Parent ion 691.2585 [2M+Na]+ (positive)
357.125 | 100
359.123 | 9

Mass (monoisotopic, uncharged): 334.1351. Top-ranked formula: C17H22N2O3S. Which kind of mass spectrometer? Bruker timsTOF Pro 2. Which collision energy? 20 eV. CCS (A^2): 262.9.
